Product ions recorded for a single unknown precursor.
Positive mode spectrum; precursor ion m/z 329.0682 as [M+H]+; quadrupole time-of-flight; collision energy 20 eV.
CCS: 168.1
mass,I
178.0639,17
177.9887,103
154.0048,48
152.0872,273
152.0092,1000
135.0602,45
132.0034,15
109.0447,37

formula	C13H11F3N4OS
groups	urea, benzene ring, aryl fluoride
smiles	O=C(Nc1nnc(C(F)F)s1)NC1CC1c1ccc(F)cc1
